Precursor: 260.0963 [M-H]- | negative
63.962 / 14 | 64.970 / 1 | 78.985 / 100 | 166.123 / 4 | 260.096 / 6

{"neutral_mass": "261.1035", "candidate_formulas": "C11H19NO4S (+0.4 ppm), C9H13F2N5O2 (-0.6 ppm), C14H16ClN3 (+1.2 ppm), C12H12FN5O (+3.8 ppm); 9 CHNOPSFCl formulas within 5 ppm", "formula": "C11H19NO4S", "precursor_ion": "C11H18NO4S-", "fragments": "166.123 C10H16NO-; 78.985 CH3O2S-; 63.962 O2S-", "smiles": "CS(=O)(=O)CC1(C(=O)NC2CCCC2)COC1", "instrument": "Orbitrap ID-X", "collision_energy": "30% (normalized)"}
